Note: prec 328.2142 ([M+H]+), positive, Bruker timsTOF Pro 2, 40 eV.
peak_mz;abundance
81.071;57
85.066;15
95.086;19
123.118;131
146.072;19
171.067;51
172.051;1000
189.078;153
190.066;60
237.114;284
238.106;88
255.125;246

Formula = C18H25N5O
Smiles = CC1(C)CC(NC(=O)c2ncn(-c3ccccc3)n2)CC(C)(C)N1
